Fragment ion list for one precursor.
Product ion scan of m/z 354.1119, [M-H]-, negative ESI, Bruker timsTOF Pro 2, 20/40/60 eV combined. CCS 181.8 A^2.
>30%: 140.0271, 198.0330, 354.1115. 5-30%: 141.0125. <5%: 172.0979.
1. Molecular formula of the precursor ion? C17H21ClNO5-
2. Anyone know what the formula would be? C17H22ClNO5
3. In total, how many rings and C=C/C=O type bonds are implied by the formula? 7
4. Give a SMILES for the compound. Cc1cc(OCC(=O)NCC(C(=O)O)C2CCOCC2)ccc1Cl
